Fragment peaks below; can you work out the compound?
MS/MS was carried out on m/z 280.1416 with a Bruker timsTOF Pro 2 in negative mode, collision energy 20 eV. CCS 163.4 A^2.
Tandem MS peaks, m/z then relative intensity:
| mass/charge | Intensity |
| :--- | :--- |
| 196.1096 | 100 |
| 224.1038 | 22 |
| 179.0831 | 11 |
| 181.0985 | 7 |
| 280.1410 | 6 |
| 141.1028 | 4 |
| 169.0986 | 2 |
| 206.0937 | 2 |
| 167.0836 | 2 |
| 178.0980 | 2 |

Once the [M-H]- adduct is accounted for, M = 280.1416 + 1.0073 = 281.1489 Da.
The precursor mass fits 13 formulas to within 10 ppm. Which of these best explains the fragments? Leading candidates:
C12H19N5O3 +0.3 ppm, 100%
C10H21F2N5S +1.1 ppm, 84%
C7H20ClN9O +3.4 ppm, 99%
C10H18F3N5O +9.0 ppm, 90%
C12H24FNO3S +9.9 ppm, 66%
Fragment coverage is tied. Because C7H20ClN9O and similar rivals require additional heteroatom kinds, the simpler C12H19N5O3 is chosen (+0.3 ppm; RDBE 6).
The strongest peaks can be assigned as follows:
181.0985 C9H13N2O2-, loss of C3H5N3O
141.1028 C7H13N2O-, loss of C5H5N3O2
Top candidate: 1-[2-(4-methyl-5-oxo-4,5-dihydro-1H-1,2,4-triazol-1-yl)acetamido]cyclohexane-1-carboxamide, C12H19N5O3, SMILES n1cn(C)c(=O)n1CC(=O)NC1(C(N)=O)CCCCC1
